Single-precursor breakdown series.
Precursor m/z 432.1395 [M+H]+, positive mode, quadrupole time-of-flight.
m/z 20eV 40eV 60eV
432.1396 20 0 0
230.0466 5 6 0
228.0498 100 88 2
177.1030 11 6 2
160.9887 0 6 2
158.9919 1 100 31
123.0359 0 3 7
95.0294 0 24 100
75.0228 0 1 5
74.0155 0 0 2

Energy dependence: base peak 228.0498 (C10H11FNO2S+) at low CE -> 95.0294 (C6H4F+) at high CE.
Which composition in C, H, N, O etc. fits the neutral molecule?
C21H22FN3O4S
Putative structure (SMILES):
c1c(NC(=O)C2CCCN2S(=O)(=O)c2ccc(F)cc2)cccc1N1CCCC1=O
